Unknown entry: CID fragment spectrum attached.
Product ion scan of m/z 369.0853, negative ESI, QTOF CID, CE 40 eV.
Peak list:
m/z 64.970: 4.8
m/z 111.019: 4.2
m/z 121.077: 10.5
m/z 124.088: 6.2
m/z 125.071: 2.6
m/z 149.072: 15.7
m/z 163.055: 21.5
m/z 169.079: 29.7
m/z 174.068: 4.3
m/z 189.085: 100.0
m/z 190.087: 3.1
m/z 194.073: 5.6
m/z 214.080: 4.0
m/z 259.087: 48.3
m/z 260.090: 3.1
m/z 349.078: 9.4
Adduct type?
[M-H]-
Observed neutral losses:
FH (hydrogen fluoride) to 349.078
What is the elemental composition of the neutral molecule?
C12H17F3N4O4S
Q: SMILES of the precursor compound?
Cc1onc(N)c1S(=O)(=O)NC1CCN(C(=O)CC(F)(F)F)CC1
